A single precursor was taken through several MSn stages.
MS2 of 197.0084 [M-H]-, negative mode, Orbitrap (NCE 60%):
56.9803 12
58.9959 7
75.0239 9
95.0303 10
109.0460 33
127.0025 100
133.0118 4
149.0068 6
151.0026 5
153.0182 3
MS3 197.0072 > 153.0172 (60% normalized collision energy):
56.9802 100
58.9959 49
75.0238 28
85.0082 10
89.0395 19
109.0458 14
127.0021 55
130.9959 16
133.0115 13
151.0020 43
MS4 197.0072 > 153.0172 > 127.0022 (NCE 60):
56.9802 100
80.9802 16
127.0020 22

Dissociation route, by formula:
C9H6FO2S- -(CO2)-> C8H6FS- -(C2H2)-> C6H4FS-
formula	C9H7FO2S
smiles	O=C(O)C1Cc2c(F)cccc2S1
name	4-fluoro-2,3-dihydro-1-benzothiophene-2-carboxylic acid
